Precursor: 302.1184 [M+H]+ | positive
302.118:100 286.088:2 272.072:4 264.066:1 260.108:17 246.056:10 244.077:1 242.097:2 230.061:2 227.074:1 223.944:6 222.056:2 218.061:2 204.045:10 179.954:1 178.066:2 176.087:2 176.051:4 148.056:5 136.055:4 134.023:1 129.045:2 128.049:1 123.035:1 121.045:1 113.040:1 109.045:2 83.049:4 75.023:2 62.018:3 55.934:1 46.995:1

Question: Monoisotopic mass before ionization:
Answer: 301.1114
Question: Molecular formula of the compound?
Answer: C17H16FNO3
Question: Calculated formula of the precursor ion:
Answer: C17H17FNO3+
Question: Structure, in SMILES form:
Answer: CC1(C)CC(=O)c2c(O)cc(=O)n(-c3ccc(F)cc3)c2C1
Question: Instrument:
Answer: Orbitrap ID-X, MSn scans merged into one pseudo-MS2
Question: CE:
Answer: NCE 20/40/60 merged
